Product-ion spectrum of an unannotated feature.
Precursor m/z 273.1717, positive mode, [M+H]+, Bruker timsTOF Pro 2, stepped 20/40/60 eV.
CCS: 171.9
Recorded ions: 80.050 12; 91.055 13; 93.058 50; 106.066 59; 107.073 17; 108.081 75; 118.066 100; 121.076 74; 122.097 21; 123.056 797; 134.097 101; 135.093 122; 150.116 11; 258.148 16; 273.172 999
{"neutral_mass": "272.1637", "formula": "C15H20N4O", "rdbe": "8", "groups": "amide; pyridine; pyrazole", "smiles": "c1nn(C)c(C)c1C(=O)NC(C)c1ccncc1CC"}
